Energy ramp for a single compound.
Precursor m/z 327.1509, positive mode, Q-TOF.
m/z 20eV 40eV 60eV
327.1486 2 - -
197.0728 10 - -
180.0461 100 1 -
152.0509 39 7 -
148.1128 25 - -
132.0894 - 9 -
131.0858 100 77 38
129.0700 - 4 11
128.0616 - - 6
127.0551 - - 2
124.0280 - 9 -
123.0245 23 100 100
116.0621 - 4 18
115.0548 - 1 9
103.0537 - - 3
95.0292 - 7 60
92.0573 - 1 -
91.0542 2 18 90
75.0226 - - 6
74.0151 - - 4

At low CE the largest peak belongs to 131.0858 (C10H11+); by high CE, 123.0245 (C7H4FO+) is largest.
{"adduct": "[M+H]+", "fragments": "180.0461 C9H7FNO2+; 152.0509 C8H7FNO+; 131.0858 C10H11+; 129.0700 C10H9+; 123.0245 C7H4FO+; 116.0621 C9H8+; 95.0292 C6H4F+; 91.0542 C7H7+", "formula": "C19H19FN2O2", "smiles": "CC1(NC(=O)CNC(=O)c2cccc(F)c2)Cc2ccccc2C1", "name": "2-[(3-fluorophenyl)formamido]-N-(2-methyl-2,3-dihydro-1H-inden-2-yl)acetamide"}
